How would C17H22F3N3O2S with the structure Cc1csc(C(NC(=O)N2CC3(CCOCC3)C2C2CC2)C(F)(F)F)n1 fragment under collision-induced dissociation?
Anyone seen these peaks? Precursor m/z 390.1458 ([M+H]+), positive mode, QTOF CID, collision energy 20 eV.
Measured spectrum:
**large** 223.015 [C7H6F3N2OS+]
**medium** 252.042 [C8H9F3N3OS+], 197.036 [C6H8F3N2S+], 390.146 [C17H23F3N3O2S+], 225.011, 168.138 [C10H18NO+]
**small** 370.142 [C17H22F2N3O2S+]
